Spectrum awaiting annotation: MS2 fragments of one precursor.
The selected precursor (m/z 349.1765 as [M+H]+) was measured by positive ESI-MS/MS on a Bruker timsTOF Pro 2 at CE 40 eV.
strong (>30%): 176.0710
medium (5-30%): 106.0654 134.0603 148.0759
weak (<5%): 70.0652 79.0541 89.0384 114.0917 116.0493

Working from [M+H]+: M = 349.1765 - 1.0073 = 348.1692 Da.
10 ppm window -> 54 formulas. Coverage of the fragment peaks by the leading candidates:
C19H20N6O -1.8 ppm, 100%
C18H24N2O5 +2.0 ppm, 100%
C16H21FN6O2 -5.1 ppm, 100%
Product-ion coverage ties C18H24N2O5 with C19H20N6O; formula assigned as C18H24N2O5 (+2.0 ppm, RDBE 8).
Interpretation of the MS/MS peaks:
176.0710 C10H10NO2+, loss of C8H15NO3
148.0759 C9H10NO+, loss of C9H15NO4
134.0603 C8H8NO+, loss of C10H17NO4
114.0917 C6H12NO+, loss of C12H13NO4
106.0654 C7H8N+, loss of C11H17NO5
89.0384 C7H5+, loss of C11H20N2O5
Portions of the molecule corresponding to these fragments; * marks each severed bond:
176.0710 *C(=O)c1ccc(CNC(C)=O)cc1
148.0759 *c1ccc(CNC(C)=O)cc1
114.0917 *CN(*)CC1CCCO1
106.0654 *NCc1ccc(*)cc1
Candidate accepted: CC(=O)NCc1ccc(C(=O)N(CCC(=O)O)CC2CCCO2)cc1, C18H24N2O5.
